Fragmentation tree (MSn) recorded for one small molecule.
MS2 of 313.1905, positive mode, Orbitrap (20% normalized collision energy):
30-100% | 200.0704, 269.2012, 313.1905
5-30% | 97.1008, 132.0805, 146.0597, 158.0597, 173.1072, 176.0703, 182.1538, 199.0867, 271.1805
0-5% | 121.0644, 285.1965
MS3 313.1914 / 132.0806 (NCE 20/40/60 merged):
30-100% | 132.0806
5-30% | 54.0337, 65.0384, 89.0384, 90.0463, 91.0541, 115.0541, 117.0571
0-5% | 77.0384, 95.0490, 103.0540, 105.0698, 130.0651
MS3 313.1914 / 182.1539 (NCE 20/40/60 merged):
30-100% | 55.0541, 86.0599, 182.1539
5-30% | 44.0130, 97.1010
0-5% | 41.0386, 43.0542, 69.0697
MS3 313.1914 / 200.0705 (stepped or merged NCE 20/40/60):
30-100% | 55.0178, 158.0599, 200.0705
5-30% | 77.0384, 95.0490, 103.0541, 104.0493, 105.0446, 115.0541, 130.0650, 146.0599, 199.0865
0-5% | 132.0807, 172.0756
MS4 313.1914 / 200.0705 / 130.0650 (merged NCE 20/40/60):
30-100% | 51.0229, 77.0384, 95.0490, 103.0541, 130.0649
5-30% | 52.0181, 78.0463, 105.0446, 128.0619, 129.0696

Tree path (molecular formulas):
C19H25N2O2+, minus C10H15NO2 gives C9H10N+
C19H25N2O2+, minus C7H15N gives C12H10NO2+, minus C3H2O2 gives C9H8N+
1. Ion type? [M+H]+
2. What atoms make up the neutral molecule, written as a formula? C19H24N2O2
3. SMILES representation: O=C(CCc1conc1-c1ccccc1)NCC1CCCCC1
4. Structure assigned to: N-(CYCLOHEXYLMETHYL)-3-(3-PHENYL-1,2-OXAZOL-4-YL)PROPANAMIDE
